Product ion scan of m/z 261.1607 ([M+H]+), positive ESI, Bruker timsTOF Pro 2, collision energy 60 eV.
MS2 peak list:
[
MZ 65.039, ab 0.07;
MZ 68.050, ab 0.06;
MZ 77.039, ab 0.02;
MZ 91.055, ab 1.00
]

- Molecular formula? C15H20N2O2
- Name: [(3,5-dimethyl-1,2-oxazol-4-yl)methyl][(2-methoxyphenyl)methyl]methylamine
- Write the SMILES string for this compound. COc1ccccc1CN(C)Cc1c(C)noc1C
